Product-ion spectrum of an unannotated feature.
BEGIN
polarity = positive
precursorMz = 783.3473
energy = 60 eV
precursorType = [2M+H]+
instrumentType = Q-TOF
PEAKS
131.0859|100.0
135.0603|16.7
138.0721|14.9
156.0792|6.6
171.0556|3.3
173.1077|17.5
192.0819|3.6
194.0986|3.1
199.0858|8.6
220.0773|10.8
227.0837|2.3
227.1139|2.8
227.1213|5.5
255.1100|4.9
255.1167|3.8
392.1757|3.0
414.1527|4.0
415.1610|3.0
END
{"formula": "C23H22FN3O2", "smiles": "CN1C(=O)CC(c2nc(C3CCCc4ccccc43)no2)C1c1ccc(F)cc1"}
